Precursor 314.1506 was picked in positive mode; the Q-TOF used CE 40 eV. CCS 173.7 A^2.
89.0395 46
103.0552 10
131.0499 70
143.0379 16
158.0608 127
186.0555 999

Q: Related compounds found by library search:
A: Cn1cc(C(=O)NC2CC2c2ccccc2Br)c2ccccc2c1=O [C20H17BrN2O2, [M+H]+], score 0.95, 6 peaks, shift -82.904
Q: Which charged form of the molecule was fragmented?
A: [M+H]+
Q: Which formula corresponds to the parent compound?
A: C17H19N3O3
Q: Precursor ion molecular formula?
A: C17H20N3O3+
Q: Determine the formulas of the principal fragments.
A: 186.0555 C11H8NO2+, 158.0608 C10H8NO+
Q: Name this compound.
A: (3S,4S)-4-methyl-1-(2-methyl-1-oxo-1,2-dihydroisoquinoline-4-carbonyl)pyrrolidine-3-carboxamide
Q: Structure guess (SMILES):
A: n1(C)cc(C(=O)N2CC(C)C(C(N)=O)C2)c2ccccc2c1=O
